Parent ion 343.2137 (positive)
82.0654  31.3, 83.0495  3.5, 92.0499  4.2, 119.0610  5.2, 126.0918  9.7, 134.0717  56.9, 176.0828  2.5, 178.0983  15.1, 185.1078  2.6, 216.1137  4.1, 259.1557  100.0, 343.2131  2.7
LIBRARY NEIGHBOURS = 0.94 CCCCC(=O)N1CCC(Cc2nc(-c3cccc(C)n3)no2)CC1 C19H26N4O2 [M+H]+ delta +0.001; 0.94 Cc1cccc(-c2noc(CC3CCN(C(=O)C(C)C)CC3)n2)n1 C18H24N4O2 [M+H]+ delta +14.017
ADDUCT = [M+H]+
NEUTRAL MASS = 342.2056
FORMULA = C19H26N4O2
PRECURSOR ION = C19H27N4O2+
RDBE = 9
NAME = 3-methyl-1-(4-{[3-(6-methylpyridin-2-yl)-1,2,4-oxadiazol-5-yl]methyl}piperidin-1-yl)butan-1-one
SMILES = Cc1cccc(-c2noc(CC3CCN(C(=O)CC(C)C)CC3)n2)n1
INSTRUMENT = Bruker timsTOF Pro 2
COLLISION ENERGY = 40 eV
CCS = 177.2
